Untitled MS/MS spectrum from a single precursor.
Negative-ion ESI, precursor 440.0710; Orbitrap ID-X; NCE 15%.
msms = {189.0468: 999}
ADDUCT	[M-H]-
FORMULA	C19H15F4N3O3S
GROUPS	sulfonamide, benzene ring, trifluoromethyl, aryl fluoride
SMILES	O=S(=O)(NCCOc1ccc(-c2ccc(F)cc2)nn1)c1ccccc1C(F)(F)F
